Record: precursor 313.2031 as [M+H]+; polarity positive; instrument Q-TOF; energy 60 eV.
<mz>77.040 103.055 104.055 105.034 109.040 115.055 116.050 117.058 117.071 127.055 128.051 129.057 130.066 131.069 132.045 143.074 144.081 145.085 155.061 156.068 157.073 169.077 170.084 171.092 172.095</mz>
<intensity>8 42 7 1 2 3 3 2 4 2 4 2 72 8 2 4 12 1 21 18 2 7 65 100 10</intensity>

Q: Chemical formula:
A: C18H24N4O
Q: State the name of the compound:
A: 3-(cyclobutylmethyl)-3-methyl-1-[(1-methyl-1H-imidazol-2-yl)(phenyl)methyl]urea
Q: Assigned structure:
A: CN(CC1CCC1)C(=O)NC(c1ccccc1)c1nccn1C
